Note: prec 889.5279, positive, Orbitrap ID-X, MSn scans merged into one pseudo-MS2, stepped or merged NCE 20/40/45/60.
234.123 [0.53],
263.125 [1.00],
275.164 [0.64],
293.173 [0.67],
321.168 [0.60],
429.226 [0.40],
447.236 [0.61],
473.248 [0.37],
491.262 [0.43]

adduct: [M+Na]+
neutral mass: 866.5392
formula: C47H78O14
smiles: COC1CCC(OC2CC(C3(C)CCC4(CC(O)C(C)C(C(C)C=C(C)C(=O)C(C)CC(C)C(=O)O)O4)O3)OC3(OC(C4OC(O)(CO)C(C)CC4C)CC3C)C2C)OC1C
name: Dianemycin
main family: Streptomycetaceae
